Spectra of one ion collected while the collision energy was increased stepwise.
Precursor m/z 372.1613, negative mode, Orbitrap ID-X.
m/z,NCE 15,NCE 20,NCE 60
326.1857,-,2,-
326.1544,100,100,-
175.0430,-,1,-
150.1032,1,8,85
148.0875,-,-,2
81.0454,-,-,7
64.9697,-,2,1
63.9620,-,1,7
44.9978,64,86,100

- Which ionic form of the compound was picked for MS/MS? [M+HCOO]-
- Can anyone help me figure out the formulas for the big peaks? 326.1544 C15H24N3O3S-, 150.1032 C8H12N3-
- Best-fit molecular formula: C15H25N3O3S
- Structure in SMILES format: O=S(=O)(CCC1CCCOC1)N1CCCC(c2ccn[nH]2)C1
